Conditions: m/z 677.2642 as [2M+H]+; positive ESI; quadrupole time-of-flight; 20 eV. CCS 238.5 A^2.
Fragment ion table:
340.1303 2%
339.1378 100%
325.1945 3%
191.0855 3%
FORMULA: C16H22N2O4S
NAME: 7-phenyl-1-[2-(propane-2-sulfonyl)acetyl]-1,4-diazepan-5-one
SMILES: CC(C)S(=O)(=O)CC(=O)N1CCNC(=O)CC1c1ccccc1
